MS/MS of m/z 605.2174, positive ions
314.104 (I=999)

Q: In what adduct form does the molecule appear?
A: [2M+Na]+
Q: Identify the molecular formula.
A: C12H21NO5S
Q: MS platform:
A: Bruker timsTOF Pro 2
Q: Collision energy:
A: stepped 20/40/60 eV
Q: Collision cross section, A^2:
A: 227.4
